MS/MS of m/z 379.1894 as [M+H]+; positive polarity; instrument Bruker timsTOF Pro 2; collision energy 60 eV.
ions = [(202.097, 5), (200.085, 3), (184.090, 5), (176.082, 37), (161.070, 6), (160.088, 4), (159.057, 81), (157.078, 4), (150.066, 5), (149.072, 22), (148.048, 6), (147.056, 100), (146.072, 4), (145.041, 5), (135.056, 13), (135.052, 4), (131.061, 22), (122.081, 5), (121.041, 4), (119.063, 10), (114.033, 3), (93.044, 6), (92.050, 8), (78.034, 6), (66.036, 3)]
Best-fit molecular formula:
C20H22N6O2
Structural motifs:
amide, tertiary amine, benzene ring, pyridine, piperazine, pyrimidine
What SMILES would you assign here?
Cn1c(CN2CCN(c3ncccc3C(N)=O)CC2)nc2ccccc2c1=O
